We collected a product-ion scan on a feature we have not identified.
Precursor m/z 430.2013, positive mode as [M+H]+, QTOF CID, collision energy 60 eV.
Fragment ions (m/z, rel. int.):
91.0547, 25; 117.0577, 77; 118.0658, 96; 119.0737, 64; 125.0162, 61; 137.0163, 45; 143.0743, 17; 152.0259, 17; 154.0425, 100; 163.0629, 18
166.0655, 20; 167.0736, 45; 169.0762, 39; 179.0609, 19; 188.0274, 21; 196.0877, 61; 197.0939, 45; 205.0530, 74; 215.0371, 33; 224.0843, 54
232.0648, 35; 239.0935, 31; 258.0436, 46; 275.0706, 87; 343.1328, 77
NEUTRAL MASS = 429.1932
PRECURSOR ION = C22H29ClN5O2+
FRAGMENTS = 275.0706 C13H12ClN4O+, 154.0425 C8H9ClN+, 118.0658 C8H8N+
DIAGNOSTIC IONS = 125.0162 = chlorobenzyl
FORMULA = C22H28ClN5O2
RDBE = 11
GROUPS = amide; tertiary amine; aniline nitrogen; benzene ring; morpholine; aryl chloride
SMILES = O=C(NC1CCCC1)c1ccc(NCC(c2ccccc2Cl)N2CCOCC2)nn1
